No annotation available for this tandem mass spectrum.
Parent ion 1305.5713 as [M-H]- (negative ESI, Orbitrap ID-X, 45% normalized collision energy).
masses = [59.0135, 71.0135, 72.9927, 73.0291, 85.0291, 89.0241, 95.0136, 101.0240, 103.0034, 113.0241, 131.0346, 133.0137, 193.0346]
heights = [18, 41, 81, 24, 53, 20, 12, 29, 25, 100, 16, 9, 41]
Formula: C61H94O30
Class: Lipids and lipid-like molecules > Prenol lipids > Terpene glycosides
Smiles: O1C(OC2C(O)CC3(C)C(CCC4(C)C3CC=C3C5CC(C)(C)CCC5(C(=O)OC5OC(C)C(OC(C)=O)C(OC6OCC(O)(CO)C6O)C5OC5OC(C)C(O)C(OC6OC(CO)C(O)C(O)C6O)C5O)CCC34C)C2(C)C(=O)O)C(O)C(O)C(O)C1C(=O)O
Name: Herniariasaponin 7
